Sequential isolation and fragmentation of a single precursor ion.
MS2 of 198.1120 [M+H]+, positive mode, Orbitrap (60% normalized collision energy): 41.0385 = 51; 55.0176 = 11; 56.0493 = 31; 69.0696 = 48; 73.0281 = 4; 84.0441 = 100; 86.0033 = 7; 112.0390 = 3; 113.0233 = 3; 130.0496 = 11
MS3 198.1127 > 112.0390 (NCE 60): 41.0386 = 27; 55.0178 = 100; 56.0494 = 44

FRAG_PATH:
C10H16NO3+ -(C5H10O)-> C5H6NO2+
FORMULA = C10H15NO3
SMILES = O=C(O)C1CC(=O)N(C2CCCC2)C1
